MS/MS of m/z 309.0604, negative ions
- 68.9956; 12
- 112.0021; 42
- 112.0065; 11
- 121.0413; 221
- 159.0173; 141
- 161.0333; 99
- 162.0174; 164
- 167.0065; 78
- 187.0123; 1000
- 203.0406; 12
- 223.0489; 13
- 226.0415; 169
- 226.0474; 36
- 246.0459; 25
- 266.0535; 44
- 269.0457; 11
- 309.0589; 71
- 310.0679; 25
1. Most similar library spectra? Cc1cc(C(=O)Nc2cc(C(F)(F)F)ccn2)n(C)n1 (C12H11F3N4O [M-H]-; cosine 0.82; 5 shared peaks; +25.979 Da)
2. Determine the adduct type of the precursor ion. [M-H]-
3. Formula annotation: C13H9F3N4O2
4. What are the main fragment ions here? 226.0415 C12H5FN3O-, 187.0123 C7H2F3N2O-, 121.0413 C6H5N2O-
5. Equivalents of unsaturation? 10
6. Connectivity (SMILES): NC(=O)c1ccc(C(=O)Nc2cc(C(F)(F)F)ccn2)nc1
7. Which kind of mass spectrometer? Bruker timsTOF Pro 2
8. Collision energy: 40 eV
9. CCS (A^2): 169.2
